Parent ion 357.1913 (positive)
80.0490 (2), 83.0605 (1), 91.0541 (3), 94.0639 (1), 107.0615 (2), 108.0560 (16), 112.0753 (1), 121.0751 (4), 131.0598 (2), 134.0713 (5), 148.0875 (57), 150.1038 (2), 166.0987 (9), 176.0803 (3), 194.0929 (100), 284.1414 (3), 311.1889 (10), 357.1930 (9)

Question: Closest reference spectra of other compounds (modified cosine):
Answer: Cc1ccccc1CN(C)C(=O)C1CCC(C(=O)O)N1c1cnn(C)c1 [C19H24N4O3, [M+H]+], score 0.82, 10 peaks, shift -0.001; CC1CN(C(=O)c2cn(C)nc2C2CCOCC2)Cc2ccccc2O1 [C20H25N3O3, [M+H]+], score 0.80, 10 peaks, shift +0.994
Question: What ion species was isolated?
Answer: [M+H]+
Question: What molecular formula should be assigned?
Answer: C19H24N4O3
Question: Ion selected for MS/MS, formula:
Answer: C19H25N4O3+
Question: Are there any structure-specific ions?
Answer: 91.0541 = benzyl/tropylium
Question: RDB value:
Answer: 10
Question: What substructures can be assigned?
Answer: carboxylic acid, amide, benzene ring, pyrrolidine, pyrazole
Question: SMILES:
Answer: CCN(Cc1ccccc1)C(=O)C1CCC(C(=O)O)N1c1cnn(C)c1
Question: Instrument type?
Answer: Bruker timsTOF Pro 2
Question: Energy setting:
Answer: stepped 20/40/60 eV
Question: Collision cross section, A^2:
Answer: 181.7
